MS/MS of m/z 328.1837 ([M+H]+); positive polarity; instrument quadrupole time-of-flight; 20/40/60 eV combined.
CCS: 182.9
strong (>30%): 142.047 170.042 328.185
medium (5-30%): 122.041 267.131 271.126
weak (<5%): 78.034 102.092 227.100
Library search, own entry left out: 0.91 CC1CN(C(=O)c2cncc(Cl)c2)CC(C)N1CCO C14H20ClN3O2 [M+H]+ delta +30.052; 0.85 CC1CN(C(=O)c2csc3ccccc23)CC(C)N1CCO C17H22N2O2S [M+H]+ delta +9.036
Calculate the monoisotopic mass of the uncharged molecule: 327.1758
Determine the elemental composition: C16H23F2N3O2
Top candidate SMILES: CC1CN(C(=O)c2ccc(C(C)(F)F)nc2)CC(C)N1CCO
